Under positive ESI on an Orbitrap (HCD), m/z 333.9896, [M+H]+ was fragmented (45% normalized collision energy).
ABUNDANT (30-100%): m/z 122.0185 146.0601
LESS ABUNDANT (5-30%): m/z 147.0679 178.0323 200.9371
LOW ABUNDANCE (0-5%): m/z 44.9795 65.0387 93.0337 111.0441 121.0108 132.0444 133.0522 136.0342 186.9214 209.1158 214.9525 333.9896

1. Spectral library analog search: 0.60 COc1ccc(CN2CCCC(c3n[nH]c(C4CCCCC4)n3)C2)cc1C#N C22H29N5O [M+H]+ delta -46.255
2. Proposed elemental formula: C15H12BrNOS
3. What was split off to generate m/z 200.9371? C8H7NO
4. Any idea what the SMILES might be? c1cccc2oc(CCSc3ccc(Br)cc3)nc12
